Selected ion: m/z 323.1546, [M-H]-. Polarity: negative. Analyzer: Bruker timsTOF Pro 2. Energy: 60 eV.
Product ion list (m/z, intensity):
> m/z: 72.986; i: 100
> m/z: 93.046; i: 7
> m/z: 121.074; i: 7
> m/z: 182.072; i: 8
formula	C15H24N4O2S
smiles	O=C(Nc1nnc(C2CCCCC2)s1)NC1CCC(O)CC1
name	3-(5-cyclohexyl-1,3,4-thiadiazol-2-yl)-1-(4-hydroxycyclohexyl)urea
